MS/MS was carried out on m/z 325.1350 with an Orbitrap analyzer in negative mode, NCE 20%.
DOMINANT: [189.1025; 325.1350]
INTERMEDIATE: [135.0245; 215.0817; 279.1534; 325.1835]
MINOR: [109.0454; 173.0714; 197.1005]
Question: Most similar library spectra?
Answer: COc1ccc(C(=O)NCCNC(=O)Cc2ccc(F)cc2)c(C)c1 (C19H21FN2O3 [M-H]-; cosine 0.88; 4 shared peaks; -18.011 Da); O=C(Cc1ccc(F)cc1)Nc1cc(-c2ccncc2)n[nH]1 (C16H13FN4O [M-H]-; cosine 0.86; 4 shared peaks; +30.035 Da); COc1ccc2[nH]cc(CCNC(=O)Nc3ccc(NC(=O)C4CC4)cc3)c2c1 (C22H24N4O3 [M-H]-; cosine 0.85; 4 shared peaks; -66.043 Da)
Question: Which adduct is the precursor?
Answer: [M-H]-
Question: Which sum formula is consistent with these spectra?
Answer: C19H19FN2O2
Question: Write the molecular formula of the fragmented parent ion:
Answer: C19H18FN2O2-
Question: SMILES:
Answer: c1cc(NC(C)=O)c2c(c1)N(C(=O)Cc1cccc(F)c1)CCC2
